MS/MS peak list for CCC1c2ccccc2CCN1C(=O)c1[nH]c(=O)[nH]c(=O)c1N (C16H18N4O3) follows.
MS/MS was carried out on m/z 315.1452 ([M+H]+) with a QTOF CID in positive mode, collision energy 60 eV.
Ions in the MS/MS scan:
130.0779[42%]|129.0696[32%]|128.0620[29%]|126.0303[35%]|117.0706[89%]|115.0545[74%]|109.0042[16%]|105.0705[57%]|103.0547[19%]|91.0546[100%]|83.0238[19%]
